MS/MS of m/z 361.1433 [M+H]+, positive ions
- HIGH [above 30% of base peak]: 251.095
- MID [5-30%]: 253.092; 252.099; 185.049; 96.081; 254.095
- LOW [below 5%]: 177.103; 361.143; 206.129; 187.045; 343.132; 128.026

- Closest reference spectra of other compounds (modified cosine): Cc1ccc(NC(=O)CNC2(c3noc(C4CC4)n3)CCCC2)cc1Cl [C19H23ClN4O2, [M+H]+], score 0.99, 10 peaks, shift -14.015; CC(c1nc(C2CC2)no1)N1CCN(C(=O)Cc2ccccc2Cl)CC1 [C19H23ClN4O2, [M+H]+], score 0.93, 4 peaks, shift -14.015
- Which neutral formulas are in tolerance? C18H21ClN4O2 (+2.0 ppm), C13H29O7PS (-3.2 ppm), C11H23F2N4O5P (-3.9 ppm), C12H26Cl2N4O4 (+8.1 ppm), C13H23F3N2O4S (+8.2 ppm); 94 CHNOPSFCl formulas within 10 ppm
- Predicted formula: C18H21ClN4O2
- Precursor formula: C18H22ClN4O2+
- Functional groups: amide; secondary amine; benzene ring; aryl chloride
- What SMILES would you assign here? O=C(CNC1(c2noc(C3CC3)n2)CCCC1)Nc1ccc(Cl)cc1
- MS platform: Bruker timsTOF Pro 2
- Energy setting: 20 eV
- CCS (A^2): 187.4
